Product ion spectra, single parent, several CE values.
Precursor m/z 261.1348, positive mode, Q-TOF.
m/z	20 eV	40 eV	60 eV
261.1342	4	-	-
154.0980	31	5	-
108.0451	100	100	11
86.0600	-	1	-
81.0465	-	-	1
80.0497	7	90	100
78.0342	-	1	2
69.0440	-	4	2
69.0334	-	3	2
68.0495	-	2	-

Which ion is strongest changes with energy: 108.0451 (C6H6NO+) at the low end, 80.0497 (C5H6N+) at the high end.
{"adduct": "[M+H]+", "formula": "C13H16N4O2", "smiles": "[nH]1cccc1CC(=O)NC1CC(O)C1n1cccn1"}
